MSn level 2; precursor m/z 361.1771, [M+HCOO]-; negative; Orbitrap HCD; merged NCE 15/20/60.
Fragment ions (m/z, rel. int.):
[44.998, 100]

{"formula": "C18H24N2O3", "groups": "amide; benzene ring; pyrrolidine", "smiles": "CNC(=O)c1cccc(C(=O)N2CCC(C3CCOCC3)C2)c1"}
